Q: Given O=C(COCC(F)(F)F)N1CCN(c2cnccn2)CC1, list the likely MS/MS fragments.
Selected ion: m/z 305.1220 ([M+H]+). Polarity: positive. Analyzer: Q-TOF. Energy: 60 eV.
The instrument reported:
(79.030 0.412)|(80.038 0.170)|(81.045 0.779)|(82.053 0.304) [C4H6N2+]|(83.011 0.339) [C2H2F3+]|(83.062 0.189) [C4H7N2+]|(95.061 0.760)|(96.056 0.181) [C4H6N3+]|(108.056 0.305) [C5H6N3+]|(109.064 0.218)|(109.077 0.201)|(113.022 0.966) [C3H4F3O+]|(120.056 0.465)|(122.072 1.000)|(134.072 0.164)|(148.088 0.210)
